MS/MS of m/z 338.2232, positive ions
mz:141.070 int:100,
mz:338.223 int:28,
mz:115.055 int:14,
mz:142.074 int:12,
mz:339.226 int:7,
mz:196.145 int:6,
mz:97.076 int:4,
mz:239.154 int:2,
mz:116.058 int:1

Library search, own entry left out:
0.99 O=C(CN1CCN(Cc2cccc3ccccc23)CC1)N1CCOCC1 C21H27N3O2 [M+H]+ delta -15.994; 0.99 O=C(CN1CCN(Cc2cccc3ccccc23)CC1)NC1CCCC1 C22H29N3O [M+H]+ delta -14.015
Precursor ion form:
[M+H]+
Possible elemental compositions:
C21H27N3O (+1.5 ppm), C19H32NO2P (-3.4 ppm), C20H32ClNO (-3.9 ppm), C15H29F2N3O3 (-5.3 ppm), C10H27N9O4 (-7.9 ppm); 17 CHNOPSFCl formulas within 10 ppm
What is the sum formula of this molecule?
C21H27N3O
What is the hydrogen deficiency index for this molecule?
10
Can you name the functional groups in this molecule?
amide; tertiary amine; benzene ring; piperazine
SMILES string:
O=C(CN1CCN(Cc2cccc3ccccc23)CC1)NCC1CC1
MS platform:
Bruker timsTOF Pro 2
CE:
20/40/60 eV combined
CCS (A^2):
183.3
